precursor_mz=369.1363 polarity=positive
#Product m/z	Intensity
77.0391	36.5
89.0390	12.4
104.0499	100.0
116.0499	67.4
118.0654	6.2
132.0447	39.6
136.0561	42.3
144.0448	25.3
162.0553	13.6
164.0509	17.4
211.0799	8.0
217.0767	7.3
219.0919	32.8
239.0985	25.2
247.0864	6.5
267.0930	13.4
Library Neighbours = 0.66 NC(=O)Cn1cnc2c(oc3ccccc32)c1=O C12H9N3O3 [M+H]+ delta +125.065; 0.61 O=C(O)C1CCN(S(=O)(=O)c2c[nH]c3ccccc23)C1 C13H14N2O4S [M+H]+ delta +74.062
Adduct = [M+H]+
Formula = C19H17FN4O3
Fragments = 136.0561 C8H7FN+; 132.0447 C8H6NO+; 104.0499 C7H6N+
Diagnostic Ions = 77.0391 = phenyl
Name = ethyl 2-[N-(2-fluorophenyl)-1-(1-phenyl-1H-1,2,3-triazol-4-yl)formamido]acetate
Smiles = CCOC(=O)CN(C(=O)c1cn(-c2ccccc2)nn1)c1ccccc1F
Instrument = Bruker timsTOF Pro 2
Collision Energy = 40 eV
Ccs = 187.3
